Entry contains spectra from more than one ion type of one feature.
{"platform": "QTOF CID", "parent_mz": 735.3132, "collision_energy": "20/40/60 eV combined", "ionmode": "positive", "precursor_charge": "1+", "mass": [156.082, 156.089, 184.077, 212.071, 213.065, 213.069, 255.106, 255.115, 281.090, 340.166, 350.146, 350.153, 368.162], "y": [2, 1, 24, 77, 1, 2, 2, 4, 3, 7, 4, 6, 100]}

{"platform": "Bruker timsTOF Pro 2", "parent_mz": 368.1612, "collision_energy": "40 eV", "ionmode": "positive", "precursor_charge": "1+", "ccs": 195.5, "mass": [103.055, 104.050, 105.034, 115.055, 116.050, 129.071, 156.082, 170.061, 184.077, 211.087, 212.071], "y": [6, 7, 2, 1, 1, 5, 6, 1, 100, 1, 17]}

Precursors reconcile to 367.1530 from 735.3132 as [2M+H]+; 367.1539 from 368.1612 as [M+H]+.
{"formula": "C20H21N3O4", "fragments": "from the [M+H]+ precursor, 212.071 C13H10NO2+, 184.077 C12H10NO+, 156.082 C11H10N+, 104.050 C7H6N+", "smiles": "c1(C2CC2)oc(-c2ccccc2)nc1C(=O)NC1CC(=O)N(C(C)C)C1=O"}
